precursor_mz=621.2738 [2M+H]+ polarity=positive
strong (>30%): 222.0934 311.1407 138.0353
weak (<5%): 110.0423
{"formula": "C15H19FN2O4", "precursor_ion": "C30H39F2N4O8+", "fragments": "311.1407 C15H20FN2O4+, 138.0353 C7H5FNO+", "smiles": "CC(C)CC(=O)Nc1ccc(C(=O)NC(C)C(=O)O)cc1F", "instrument": "Bruker timsTOF Pro 2", "collision_energy": "20/40/60 eV combined", "ccs": "243.8"}
